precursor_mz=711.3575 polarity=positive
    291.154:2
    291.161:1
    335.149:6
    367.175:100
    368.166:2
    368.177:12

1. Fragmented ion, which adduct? [2M+Na]+
2. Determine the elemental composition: C18H24N4O3
3. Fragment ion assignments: 367.175 C18H24N4NaO3+
4. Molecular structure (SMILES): CCC(CC)n1ncc(C(=O)NC(C(=O)OC)c2ccccn2)c1C
5. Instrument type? Bruker timsTOF Pro 2
6. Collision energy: 40 eV
7. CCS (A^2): 274.1
